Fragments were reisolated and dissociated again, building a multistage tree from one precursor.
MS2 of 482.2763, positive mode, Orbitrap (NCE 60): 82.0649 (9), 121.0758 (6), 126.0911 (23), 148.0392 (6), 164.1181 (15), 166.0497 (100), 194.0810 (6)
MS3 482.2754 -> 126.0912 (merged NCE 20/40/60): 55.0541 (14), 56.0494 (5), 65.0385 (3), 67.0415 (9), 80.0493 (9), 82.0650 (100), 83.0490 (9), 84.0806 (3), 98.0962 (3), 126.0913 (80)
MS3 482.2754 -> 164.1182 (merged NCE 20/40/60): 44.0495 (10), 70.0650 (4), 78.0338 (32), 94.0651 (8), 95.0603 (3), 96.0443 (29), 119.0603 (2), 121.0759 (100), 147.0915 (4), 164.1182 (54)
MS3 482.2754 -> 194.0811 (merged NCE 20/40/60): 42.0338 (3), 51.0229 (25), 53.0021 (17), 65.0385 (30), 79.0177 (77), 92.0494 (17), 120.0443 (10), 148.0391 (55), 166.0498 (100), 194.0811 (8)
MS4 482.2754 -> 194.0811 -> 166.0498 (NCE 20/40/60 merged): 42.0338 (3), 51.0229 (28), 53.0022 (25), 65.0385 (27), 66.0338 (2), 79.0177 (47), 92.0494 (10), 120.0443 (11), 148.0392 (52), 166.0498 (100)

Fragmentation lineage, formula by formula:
C26H36N5O4+ -(C19H24N4O3)-> C7H12NO+
C26H36N5O4+ -(C17H22N2O4)-> C9H14N3+
C26H36N5O4+ -(C16H24N4O)-> C10H12NO3+ -(C2H4)-> C8H8NO3+
What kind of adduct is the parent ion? [M+H]+. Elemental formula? C26H35N5O4. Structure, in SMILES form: CCOC(=O)c1[nH]c(C)c(C(=O)N2CCC(CC(=O)N3CCN(c4ccccn4)CC3)CC2)c1C.
